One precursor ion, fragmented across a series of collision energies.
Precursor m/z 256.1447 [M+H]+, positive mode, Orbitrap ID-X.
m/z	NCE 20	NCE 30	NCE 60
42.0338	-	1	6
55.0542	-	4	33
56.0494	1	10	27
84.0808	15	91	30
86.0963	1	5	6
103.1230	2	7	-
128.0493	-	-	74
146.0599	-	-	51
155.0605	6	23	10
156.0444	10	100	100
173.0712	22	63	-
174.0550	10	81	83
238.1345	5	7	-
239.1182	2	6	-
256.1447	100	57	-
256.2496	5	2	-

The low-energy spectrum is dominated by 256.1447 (C15H18N3O+), the high-energy spectrum by 156.0444 (C10H6NO+).
Formula	C15H17N3O
Smiles	O=C(NC1CCNCC1)c1cccc2cccnc12
